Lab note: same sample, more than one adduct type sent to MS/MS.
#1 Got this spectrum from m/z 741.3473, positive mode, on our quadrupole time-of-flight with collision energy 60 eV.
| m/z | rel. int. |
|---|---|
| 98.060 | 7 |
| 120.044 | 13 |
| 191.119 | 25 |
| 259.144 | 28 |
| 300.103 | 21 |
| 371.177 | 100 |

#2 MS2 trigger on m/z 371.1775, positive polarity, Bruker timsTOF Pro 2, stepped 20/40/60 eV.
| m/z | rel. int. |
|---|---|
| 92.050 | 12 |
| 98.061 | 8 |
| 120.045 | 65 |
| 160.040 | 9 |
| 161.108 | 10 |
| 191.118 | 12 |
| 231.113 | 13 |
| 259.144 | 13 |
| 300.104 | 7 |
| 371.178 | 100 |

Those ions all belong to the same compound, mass 370.1700 from 741.3473 as [2M+H]+; 370.1702 from 371.1775 as [M+H]+.
Formula: C21H23FN2O3
Fragments: from the [2M+H]+ precursor, 371.177 C21H24FN2O3+, 300.103 C17H15FNO3+, 259.144 C15H19N2O2+, 120.044 C7H6NO+, 98.060 C5H8NO+
Smiles: O=C(CCCOc1ccc(F)cc1)Nc1ccc(C(=O)N2CCCC2)cc1
